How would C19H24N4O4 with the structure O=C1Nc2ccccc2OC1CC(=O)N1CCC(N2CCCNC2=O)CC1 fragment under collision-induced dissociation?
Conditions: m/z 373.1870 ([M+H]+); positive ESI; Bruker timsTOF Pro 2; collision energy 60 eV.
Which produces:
peak 120.0450 I=1.00 C7H6NO+ | peak 148.0400 I=0.49 C8H6NO2+ | peak 101.0717 I=0.12 C4H9N2O+ | peak 84.0817 I=0.09 C5H10N+ | peak 139.0874 I=0.06 C7H11N2O+ | peak 93.0345 I=0.03 C6H5O+ | peak 167.1184 I=0.03 C9H15N2O+ | peak 184.1445 I=0.02 C9H18N3O+
Collision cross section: 186.5
